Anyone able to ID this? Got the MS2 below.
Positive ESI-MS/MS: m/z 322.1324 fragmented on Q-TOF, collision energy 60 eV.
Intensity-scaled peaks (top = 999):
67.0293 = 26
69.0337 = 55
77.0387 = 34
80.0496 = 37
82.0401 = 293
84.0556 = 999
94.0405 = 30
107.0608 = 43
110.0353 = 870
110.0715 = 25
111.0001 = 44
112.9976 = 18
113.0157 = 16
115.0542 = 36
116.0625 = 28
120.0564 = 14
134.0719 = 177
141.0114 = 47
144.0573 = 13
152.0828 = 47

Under [M+H]+, neutral M equals 322.1324 - 1.0073 = 321.1251 Da.
Elemental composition C16H20ClN3O2 (+2.2 ppm, RDBE 8), picked from 46 formulas within 10 ppm.
Assigned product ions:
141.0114 C7H6ClO+, loss of C9H15N3O
134.0719 C7H8N3+, loss of C9H13ClO2
111.0001 C6H4Cl+, loss of C10H17N3O2
110.0353 C4H4N3O+, loss of C12H17ClO
84.0556 C3H6N3+, loss of C13H15ClO2
82.0401 C3H4N3+, loss of C13H17ClO2
69.0337 C4H5O+, loss of C12H16ClN3O
Identification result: 4-(4-chlorophenoxy)-N-[1-(propan-2-yl)-1H-pyrazol-5-yl]butanamide (C16H20ClN3O2) with SMILES CC(C)n1nccc1NC(=O)CCCOc1ccc(Cl)cc1.
